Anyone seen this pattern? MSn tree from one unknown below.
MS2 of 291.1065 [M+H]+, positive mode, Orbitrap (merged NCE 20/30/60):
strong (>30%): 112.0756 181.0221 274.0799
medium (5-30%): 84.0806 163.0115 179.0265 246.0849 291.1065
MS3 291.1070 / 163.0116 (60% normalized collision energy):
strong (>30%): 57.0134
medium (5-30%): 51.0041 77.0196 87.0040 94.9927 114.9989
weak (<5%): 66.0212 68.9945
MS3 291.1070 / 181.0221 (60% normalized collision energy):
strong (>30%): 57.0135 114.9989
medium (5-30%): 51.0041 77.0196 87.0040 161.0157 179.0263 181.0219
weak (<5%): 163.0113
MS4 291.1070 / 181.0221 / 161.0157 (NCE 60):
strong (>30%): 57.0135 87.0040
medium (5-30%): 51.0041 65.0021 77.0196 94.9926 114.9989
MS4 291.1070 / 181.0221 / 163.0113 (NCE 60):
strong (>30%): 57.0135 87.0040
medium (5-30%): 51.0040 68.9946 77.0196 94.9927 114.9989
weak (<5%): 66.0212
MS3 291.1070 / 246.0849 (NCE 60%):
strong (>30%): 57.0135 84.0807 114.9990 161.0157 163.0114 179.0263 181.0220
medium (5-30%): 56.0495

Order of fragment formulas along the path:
C11H14F3N4O2+, minus C6H12N2O gives C5H2F3N2O+
C11H14F3N4O2+, minus CH3NO gives C10H11F3N3O+
- Molecular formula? C11H13F3N4O2
- Propose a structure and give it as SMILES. NC(=O)C1CCCN(C(=O)c2cc(C(F)(F)F)[nH]n2)C1
